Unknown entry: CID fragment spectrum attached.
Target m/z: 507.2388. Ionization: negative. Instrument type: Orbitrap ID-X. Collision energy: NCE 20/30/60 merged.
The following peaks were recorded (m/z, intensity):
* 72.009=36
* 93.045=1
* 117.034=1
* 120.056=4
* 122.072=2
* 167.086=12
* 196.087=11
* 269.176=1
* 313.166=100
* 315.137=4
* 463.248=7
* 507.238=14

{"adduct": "[M-H]-", "precursor_ion": "C31H31N4O3-", "fragments": "313.166 C17H21N4O2-, 167.086 C13H11-, 72.009 C2H2NO2-", "formula": "C31H32N4O3", "rdbe": "18", "groups": "carboxylic acid, amide, aniline nitrogen, benzene ring, imidazole", "smiles": "Cc1cc(Cn2cnc3c2CC(C(=O)O)N(C(=O)C(c2ccccc2)c2ccccc2)C3)ccc1N(C)C"}
